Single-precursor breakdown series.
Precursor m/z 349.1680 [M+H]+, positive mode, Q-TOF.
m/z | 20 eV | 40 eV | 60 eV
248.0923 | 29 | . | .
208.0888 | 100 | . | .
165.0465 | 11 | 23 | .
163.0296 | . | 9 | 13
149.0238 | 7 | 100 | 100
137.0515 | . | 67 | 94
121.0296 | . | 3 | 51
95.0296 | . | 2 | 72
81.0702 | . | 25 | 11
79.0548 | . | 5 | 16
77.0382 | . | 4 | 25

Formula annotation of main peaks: 208.0888 C10H11FN3O+, 165.0465 C8H6FN2O+, 137.0515 C7H6FN2+, 95.0296 C6H4F+, 81.0702 C6H9+, 77.0382 C6H5+. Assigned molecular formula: C17H21FN4O3. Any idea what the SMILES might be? CC(NC(=O)NC1CC(O)C1(C)C)c1nc(-c2cccc(F)c2)no1.
